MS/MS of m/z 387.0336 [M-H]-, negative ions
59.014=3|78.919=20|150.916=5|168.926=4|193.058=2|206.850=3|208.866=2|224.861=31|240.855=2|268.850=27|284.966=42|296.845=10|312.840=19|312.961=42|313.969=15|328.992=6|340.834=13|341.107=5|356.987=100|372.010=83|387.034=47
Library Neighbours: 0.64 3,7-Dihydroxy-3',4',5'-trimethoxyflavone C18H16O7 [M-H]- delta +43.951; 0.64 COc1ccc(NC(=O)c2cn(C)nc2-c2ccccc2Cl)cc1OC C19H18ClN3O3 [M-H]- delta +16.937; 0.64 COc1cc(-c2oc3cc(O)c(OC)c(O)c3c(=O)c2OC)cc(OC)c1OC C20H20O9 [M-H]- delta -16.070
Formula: C18H17BrN2O3
Neutral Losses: CH3 (a methyl radical) to 372.010
Smiles: COc1cc(Nc2ccnc3ccc(Br)cc23)cc(OC)c1OC
Name: SGC-GAK-1
Instrument: Orbitrap ID-X
Collision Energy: NCE 20/30/60 merged
